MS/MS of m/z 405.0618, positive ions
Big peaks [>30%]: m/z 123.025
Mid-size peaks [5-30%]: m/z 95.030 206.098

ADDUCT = [M+H]+
FORMULA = C19H18BrFN2O2
PRECURSOR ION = C19H19BrFN2O2+
FRAGMENTS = 206.098 C12H13FNO+, 123.025 C7H4FO+, 95.030 C6H4F+
RDBE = 11
SMILES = O=C(Nc1cccc(Br)c1)C1CCN(C(=O)c2ccc(F)cc2)CC1
NAME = N-(3-bromophenyl)-1-(4-fluorobenzoyl)piperidine-4-carboxamide
INSTRUMENT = Bruker timsTOF Pro 2
COLLISION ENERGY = 40 eV
CCS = 189.2
